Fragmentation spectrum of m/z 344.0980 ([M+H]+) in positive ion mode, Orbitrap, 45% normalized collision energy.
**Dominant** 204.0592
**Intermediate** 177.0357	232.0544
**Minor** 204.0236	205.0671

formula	C16H14FN5OS
smiles	O=C(Nc1ccncc1F)C1CCCN1c1ncnc2sccc12
